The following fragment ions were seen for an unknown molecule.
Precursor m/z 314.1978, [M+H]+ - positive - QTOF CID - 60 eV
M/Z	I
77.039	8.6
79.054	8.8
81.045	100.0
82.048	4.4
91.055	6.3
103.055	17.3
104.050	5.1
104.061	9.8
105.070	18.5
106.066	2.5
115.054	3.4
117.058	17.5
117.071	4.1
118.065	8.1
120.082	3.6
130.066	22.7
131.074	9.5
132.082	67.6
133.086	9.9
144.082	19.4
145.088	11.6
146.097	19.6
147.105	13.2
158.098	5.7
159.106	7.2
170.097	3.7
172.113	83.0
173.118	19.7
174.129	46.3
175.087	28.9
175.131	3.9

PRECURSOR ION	C17H24N5O+
FRAGMENTS	172.113 C12H14N+; 132.082 C9H10N+; 81.045 C4H5N2+
FORMULA	C17H23N5O
SMILES	CC(NC(=O)NCc1cc[nH]n1)c1cccc(N2CCCC2)c1
